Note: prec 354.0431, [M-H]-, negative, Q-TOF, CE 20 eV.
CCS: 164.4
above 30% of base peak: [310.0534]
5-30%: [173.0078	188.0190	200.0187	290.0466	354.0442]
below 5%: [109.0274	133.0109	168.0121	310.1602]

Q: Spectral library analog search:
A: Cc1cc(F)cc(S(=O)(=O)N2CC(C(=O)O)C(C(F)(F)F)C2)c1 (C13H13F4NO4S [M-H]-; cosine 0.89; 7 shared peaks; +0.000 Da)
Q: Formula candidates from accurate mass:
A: C13H14ClN5O3S (-0.6 ppm), C13H13F4NO4S (+0.7 ppm), C10H14FN3O8S (+5.1 ppm); 123 CHNOPSFCl formulas within 10 ppm
Q: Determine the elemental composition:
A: C13H13F4NO4S
Q: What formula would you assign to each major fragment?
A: 310.0534 C12H12F4NO2S-, 290.0466 C12H11F3NO2S-, 200.0187 C8H7FNO2S-, 188.0190 C7H7FNO2S-, 173.0078 C7H6FO2S-, 109.0274 C4H4F3-
Q: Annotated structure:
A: Fc1c(C)cccc1S(=O)(=O)N1CC(C(=O)O)C(C(F)(F)F)C1
